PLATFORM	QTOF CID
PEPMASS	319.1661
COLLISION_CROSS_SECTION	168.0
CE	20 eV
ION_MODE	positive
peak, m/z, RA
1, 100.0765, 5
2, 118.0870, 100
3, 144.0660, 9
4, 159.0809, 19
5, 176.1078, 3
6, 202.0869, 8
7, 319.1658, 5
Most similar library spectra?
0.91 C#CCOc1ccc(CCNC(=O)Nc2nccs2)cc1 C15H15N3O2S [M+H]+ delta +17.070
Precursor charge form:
[M+H]+
Predicted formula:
C17H22N2O4
Assign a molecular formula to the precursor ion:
C17H23N2O4+
Annotate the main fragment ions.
202.0869 C12H12NO2+; 159.0809 C11H11O+; 144.0660 C6H10NO3+; 118.0870 C5H12NO2+; 100.0765 C5H10NO+
What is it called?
(3R)-3-(hydroxymethyl)-N-[2-(2-methyl-1-benzofuran-3-yl)ethyl]morpholine-4-carboxamide
Q: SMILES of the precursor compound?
C(Cc1c(C)oc2ccccc12)NC(=O)N1CCOCC1CO
